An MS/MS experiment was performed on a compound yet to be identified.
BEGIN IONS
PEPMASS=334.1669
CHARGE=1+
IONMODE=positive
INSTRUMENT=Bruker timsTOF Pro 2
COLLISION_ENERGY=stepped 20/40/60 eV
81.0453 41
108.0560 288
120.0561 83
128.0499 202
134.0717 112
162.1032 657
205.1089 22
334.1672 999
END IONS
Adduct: [M+H]+
Neutral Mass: 333.1590
Precursor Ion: C19H20N5O+
Fragments: 162.1032 C9H12N3+, 134.0717 C7H8N3+, 128.0499 C9H6N+, 120.0561 C6H6N3+, 108.0560 C5H6N3+, 81.0453 C4H5N2+
Formula: C19H19N5O
Rdbe: 13
Groups: amide; aniline nitrogen; benzene ring; pyridine; pyrrolidine
Smiles: O=C(NCC1CCCN1c1cccnn1)c1ccc2ccccc2n1
